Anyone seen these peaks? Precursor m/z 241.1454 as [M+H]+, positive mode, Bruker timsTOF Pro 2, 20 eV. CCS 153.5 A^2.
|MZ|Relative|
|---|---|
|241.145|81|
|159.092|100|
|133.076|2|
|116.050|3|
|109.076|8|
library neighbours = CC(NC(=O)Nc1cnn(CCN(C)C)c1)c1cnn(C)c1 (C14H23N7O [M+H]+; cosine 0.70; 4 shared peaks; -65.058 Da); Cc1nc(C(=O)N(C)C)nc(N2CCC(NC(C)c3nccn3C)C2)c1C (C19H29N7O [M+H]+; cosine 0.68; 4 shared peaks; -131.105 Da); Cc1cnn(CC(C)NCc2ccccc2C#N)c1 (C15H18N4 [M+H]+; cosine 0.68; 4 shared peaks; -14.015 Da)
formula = C14H16N4
smiles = Cc1cnn(CCNCc2ccccc2C#N)c1
